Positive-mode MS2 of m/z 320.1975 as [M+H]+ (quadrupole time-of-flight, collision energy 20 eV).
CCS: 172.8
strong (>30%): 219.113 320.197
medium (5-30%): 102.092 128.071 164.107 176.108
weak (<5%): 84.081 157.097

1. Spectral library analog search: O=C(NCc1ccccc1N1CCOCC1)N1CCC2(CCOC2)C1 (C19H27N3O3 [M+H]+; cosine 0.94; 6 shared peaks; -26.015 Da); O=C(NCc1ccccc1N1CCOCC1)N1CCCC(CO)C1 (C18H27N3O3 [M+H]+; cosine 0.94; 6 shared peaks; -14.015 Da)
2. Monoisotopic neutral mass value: 319.1896
3. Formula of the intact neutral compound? C17H25N3O3
4. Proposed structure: O=C(NCc1ccccc1N1CCOCC1)N1CCCC(O)C1
